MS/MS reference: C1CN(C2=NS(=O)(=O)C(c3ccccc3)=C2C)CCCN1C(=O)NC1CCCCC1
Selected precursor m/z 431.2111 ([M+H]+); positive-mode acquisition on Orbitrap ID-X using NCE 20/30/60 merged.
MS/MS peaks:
+++, above 30% of base peak: 306.1267. ++, 5-30%: 56.0494 99.0915 171.0918 199.1230 263.0845. +, below 5%: 58.0650 70.0650 82.0650 84.0806 117.0698 144.0808 170.0967 172.1123 185.1075 214.1340 431.2108.
